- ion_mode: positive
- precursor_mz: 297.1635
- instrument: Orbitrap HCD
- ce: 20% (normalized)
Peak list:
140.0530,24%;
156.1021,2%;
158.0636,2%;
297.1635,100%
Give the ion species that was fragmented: [M+H]+
Enter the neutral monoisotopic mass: 296.1558
Possible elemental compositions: C15H21F5 (-0.4 ppm), C8H24N8S2 (-1.1 ppm), C15H24N2O2S (+1.3 ppm), C13H29O3PS (-4.3 ppm); 14 CHNOPSFCl formulas within 5 ppm
Top-ranked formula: C15H24N2O2S
Report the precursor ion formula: C15H25N2O2S+
Formula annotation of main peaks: 140.0530 C7H10NS+
Annotated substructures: carboxylic acid, tertiary amine, piperidine, thiazole
Candidate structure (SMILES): CC(C)c1nc(CN2CCCC(CCC(=O)O)C2)cs1
Molecule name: 3-(1-{[2-(propan-2-yl)-1,3-thiazol-4-yl]methyl}piperidin-3-yl)propanoic acid
